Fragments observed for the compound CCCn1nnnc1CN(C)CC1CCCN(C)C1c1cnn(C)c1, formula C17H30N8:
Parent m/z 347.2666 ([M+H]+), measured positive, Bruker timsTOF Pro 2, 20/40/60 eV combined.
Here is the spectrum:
S (>30%): 168.1256 [C7H14N5+]. M (5-30%): 97.0772 [C5H9N2+] 192.1505 [C11H18N3+] 347.2679 [C17H31N8+]. W (<5%): 95.0618 [C5H7N2+] 110.0973 [C7H12N+] 135.0925 [C8H11N2+] 235.1923 [C13H23N4+].
